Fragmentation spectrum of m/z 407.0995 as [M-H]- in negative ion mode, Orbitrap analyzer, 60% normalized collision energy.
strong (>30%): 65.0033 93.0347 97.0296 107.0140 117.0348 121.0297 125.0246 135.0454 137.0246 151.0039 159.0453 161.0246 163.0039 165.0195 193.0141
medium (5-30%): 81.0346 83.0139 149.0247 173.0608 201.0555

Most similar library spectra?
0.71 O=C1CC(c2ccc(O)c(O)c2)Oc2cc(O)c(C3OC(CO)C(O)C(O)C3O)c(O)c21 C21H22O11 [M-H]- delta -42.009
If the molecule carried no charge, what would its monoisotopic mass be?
408.1056
Determine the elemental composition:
C19H20O10
Composition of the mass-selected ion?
C19H19O10-
Molecule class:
Organooxygen compounds / Carbohydrates and carbohydrate conjugates
NP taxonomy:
Polyketides > Phloroglucinols > Acyl phloroglucinols
In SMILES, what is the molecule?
O=C(c1ccc(O)cc1)c1c(O)cc(O)c(C2OC(CO)C(O)C(O)C2O)c1O
What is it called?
Iriflophenone 3-C-glucoside
Biological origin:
Aquilaria sinensis
